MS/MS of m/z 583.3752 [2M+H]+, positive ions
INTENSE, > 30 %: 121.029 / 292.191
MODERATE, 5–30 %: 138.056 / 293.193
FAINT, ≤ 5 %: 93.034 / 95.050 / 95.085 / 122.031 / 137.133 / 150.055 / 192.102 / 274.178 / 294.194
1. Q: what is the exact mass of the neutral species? 291.1834
2. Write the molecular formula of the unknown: C17H25NO3
3. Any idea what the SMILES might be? CC(C)(CNC(=O)c1cccc(O)c1)CC1CCOCC1
4. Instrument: Bruker timsTOF Pro 2
5. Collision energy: 20/40/60 eV combined
6. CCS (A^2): 243.8
